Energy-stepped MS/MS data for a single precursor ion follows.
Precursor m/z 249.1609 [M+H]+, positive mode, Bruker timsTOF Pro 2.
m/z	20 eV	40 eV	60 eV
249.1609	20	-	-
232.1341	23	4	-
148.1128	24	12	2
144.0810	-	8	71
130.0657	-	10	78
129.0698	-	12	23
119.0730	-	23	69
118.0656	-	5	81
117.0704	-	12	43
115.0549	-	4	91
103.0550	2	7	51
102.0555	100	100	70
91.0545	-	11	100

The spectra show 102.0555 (C4H8NO2+) as the strongest signal at low energy, with 91.0545 (C7H7+) taking its place at high energy.
Elemental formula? C14H20N2O2. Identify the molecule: 1-[3-(4-ethylphenyl)piperazin-1-yl]-2-hydroxyethan-1-one. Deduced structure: CCc1ccc(C2CN(C(=O)CO)CCN2)cc1.
